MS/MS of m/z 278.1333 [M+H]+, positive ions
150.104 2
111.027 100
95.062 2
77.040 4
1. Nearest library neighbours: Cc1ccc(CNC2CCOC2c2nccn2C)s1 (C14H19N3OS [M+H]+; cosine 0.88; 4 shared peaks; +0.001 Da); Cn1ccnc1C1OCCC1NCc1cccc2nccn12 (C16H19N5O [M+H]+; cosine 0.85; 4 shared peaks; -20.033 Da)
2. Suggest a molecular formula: C14H19N3OS
3. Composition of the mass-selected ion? C14H20N3OS+
4. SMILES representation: Cc1ccsc1CNC1CCOC1c1nccn1C
5. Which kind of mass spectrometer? Bruker timsTOF Pro 2
6. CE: 40 eV
